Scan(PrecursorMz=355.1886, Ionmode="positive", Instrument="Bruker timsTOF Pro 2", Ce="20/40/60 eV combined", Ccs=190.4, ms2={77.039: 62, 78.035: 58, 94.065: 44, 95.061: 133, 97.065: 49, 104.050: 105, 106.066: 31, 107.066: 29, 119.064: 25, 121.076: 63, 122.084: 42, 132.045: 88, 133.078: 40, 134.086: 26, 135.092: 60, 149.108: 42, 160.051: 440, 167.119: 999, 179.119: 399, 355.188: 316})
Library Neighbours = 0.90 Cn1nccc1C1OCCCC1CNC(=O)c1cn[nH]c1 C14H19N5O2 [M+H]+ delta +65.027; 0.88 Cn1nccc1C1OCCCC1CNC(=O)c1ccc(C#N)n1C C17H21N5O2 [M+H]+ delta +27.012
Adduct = [M+H]+
Neutral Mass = 354.1804
Candidate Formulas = C12H28Cl2N8 (-0.2 ppm), C16H31ClO6 (+1.1 ppm), C17H26F4O3 (-1.4 ppm), C10H24ClFN10O (+1.7 ppm), C18H22N6O2 (+2.5 ppm); 50 CHNOPSFCl formulas within 10 ppm
Formula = C18H22N6O2
Smiles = Cn1nccc1C1OCCCC1CNC(=O)c1ccc2nnn(C)c2c1
Name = 1-methyl-N-{[(2R,3S)-2-(1-methyl-1H-pyrazol-5-yl)oxan-3-yl]methyl}-1H-1,2,3-benzotriazole-6-carboxamide
